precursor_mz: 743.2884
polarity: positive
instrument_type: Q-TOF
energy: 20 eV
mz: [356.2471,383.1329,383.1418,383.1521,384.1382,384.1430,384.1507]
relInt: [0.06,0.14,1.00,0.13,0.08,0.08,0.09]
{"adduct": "[2M+Na]+", "formula": "C19H24N2O3S"}
